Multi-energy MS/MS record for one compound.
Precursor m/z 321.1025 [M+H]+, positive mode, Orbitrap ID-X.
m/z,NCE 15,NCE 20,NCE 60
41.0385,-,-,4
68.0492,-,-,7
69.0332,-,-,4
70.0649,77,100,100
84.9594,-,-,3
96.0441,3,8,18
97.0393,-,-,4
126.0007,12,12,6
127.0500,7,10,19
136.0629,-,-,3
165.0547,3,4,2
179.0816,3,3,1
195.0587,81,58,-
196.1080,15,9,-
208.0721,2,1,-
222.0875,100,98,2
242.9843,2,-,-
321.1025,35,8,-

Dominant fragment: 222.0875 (C10H12N3O3+) at low energy, 70.0649 (C4H8N+) at high energy.
Question: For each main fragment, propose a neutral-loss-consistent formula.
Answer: 222.0875 C10H12N3O3+; 196.1080 C9H14N3O2+; 195.0587 C9H11N2OS+; 127.0500 C5H7N2O2+; 126.0007 C5H4NOS+; 96.0441 C5H6NO+; 70.0649 C4H8N+
Question: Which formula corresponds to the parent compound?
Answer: C14H16N4O3S
Question: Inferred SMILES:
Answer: COc1nccnc1OC1CCN(C(=O)Nc2cccs2)C1
